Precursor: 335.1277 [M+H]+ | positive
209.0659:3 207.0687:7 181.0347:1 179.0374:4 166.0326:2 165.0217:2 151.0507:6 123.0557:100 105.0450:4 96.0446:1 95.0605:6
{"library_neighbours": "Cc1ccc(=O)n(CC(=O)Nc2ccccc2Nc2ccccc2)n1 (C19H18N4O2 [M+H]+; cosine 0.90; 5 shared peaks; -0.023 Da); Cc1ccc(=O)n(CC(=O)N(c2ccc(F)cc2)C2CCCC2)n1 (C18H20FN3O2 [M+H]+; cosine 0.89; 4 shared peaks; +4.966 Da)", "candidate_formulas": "C16H19ClN4O2 (+2.3 ppm), C22H19FS (+3.8 ppm), C19H17F3O2 (+7.1 ppm), C13H19FN2O7 (+8.4 ppm); 76 CHNOPSFCl formulas within 10 ppm", "formula": "C16H19ClN4O2", "fragments": "207.0687 C11H12ClN2+; 179.0374 C9H8ClN2+; 151.0507 C7H7N2O2+; 123.0557 C6H7N2O+; 105.0450 C6H5N2+; 95.0605 C5H7N2+", "smiles": "CCCNc1ccc(Cl)cc1NC(=O)Cn1nc(C)ccc1=O", "instrument": "Bruker timsTOF Pro 2", "collision_energy": "40 eV", "ccs": "178.0"}
